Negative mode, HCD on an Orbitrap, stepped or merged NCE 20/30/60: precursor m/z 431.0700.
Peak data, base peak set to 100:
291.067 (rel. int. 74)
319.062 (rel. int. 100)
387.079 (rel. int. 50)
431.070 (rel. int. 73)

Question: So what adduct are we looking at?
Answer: [M-H]-
Question: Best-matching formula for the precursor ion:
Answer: C23H13ClFN4O2-
Question: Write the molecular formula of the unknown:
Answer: C23H14ClFN4O2
Question: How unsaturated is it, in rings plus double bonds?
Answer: 18
Question: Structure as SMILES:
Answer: O=C(Cn1c(=O)n2nc(-c3cccc(F)c3)nc2c2ccccc21)c1cccc(Cl)c1
